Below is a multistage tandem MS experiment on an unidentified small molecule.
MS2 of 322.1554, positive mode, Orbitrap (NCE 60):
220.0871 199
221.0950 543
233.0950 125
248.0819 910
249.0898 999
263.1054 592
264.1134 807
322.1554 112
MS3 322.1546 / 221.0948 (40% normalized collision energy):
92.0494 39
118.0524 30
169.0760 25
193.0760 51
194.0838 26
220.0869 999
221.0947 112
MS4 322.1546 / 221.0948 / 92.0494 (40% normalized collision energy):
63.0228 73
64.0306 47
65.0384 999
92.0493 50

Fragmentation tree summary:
C19H20N3O2+, minus C5H9O2 gives C14H11N3+
Question: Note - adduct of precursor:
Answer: [M+H]+
Question: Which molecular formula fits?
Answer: C19H19N3O2
Question: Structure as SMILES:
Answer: COc1ccc(-c2cn3c4ccccc4nc3n2CCCO)cc1
